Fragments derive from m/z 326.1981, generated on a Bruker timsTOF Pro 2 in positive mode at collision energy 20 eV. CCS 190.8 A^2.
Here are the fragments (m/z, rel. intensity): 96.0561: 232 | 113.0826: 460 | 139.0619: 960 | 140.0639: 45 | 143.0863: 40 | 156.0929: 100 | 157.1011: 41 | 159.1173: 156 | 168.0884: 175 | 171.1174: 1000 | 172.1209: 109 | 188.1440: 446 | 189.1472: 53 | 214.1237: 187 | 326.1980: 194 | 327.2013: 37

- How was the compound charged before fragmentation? [M+H]+
- So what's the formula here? C18H23N5O
- Best-matching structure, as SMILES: Cc1cc(C)cc(C2=CCN(C(=O)NCc3ncn(C)n3)CC2)c1
